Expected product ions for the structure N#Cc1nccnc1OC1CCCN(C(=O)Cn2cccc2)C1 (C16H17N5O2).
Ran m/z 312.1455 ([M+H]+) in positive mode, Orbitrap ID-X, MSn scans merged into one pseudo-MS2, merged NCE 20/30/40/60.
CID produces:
peak_mz:312.1454; abundance:23 / peak_mz:191.1178; abundance:73 / peak_mz:163.1228; abundance:68 / peak_mz:137.0708; abundance:5 / peak_mz:134.0963; abundance:6 / peak_mz:121.0758; abundance:3 / peak_mz:120.0806; abundance:11 / peak_mz:118.0649; abundance:2 / peak_mz:106.0649; abundance:3 / peak_mz:96.0806; abundance:3 / peak_mz:94.0649; abundance:5 / peak_mz:84.0805; abundance:4 / peak_mz:80.0492; abundance:100 / peak_mz:70.0650; abundance:6 / peak_mz:53.0385; abundance:5 / peak_mz:44.0495; abundance:5
